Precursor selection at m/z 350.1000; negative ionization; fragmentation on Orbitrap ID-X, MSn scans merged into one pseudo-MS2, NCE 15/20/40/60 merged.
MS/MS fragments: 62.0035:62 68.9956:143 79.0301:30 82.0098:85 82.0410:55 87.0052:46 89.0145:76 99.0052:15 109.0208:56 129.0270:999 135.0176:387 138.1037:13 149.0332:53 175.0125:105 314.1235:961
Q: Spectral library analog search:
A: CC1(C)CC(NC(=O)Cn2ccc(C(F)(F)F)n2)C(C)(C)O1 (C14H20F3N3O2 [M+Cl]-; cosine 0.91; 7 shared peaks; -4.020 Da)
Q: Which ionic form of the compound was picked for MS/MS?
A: [M+Cl]-
Q: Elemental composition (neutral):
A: C13H16F3N5O
Q: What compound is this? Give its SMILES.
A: CCCCn1nccc1NC(=O)Cn1ccc(C(F)(F)F)n1
